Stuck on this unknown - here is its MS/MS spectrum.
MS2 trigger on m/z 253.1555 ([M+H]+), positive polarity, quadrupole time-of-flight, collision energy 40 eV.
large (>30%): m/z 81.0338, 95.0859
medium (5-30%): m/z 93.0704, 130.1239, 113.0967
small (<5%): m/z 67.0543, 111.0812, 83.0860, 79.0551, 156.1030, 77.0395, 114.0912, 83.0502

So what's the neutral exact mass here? 252.1474. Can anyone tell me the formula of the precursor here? C13H21N2O3+. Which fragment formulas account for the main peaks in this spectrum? 130.1239 C7H16NO+, 113.0967 C7H13O+, 95.0859 C7H11+, 93.0704 C7H9+, 81.0338 C5H5O+. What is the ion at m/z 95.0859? C7H11+. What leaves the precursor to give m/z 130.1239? C6H5NO2. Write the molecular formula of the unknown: C13H20N2O3. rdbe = 5. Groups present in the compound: urea; furan. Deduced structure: C1COC(C)CC1CNC(=O)NCc1ccco1. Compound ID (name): 3-[(furan-2-yl)methyl]-1-[(2-methyloxan-4-yl)methyl]urea.
